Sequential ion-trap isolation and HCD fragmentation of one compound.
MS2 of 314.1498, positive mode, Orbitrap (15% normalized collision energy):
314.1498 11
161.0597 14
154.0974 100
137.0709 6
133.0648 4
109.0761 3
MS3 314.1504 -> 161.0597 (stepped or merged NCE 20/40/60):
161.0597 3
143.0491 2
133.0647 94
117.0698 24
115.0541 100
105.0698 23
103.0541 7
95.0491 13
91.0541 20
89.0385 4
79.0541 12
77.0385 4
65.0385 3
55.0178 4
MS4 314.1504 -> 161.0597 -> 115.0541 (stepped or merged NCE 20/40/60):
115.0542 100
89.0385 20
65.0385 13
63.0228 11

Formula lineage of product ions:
C17H20N3O3+ -(C7H11N3O)-> C10H9O2+ -(CH2O2)-> C9H7+
ADDUCT: [M+H]+
FORMULA: C17H19N3O3
SMILES: CCn1ccc(CC(=O)NC2CC(C(=O)O)c3ccccc32)n1
